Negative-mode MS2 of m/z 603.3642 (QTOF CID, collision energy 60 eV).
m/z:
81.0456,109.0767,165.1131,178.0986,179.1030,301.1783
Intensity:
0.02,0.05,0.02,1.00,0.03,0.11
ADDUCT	[2M-H]-
FORMULA	C15H22N6O
GROUPS	amide; pyrazole
SMILES	CCCc1cc(C(=O)N2CCn3c(nnc3C(C)C)C2)[nH]n1
